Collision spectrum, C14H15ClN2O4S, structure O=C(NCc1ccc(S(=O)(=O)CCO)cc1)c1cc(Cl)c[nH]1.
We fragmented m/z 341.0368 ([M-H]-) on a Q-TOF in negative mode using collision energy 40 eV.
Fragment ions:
<peaks>
232.0427   100
99.9961   41 "C4H3ClN-"
250.0648   23
311.0278   19 "C13H12ClN2O3S-"
155.0172   10 "C7H7O2S-"
210.0234   6 "C9H8NO3S-"
165.9969   4 "C7H4NO2S-"
127.9905   4 "C5H3ClNO-"
98.9877   3 "C4H2ClN-"
195.0001   3
126.9836   3
214.0305   2
125.0160   2
</peaks>
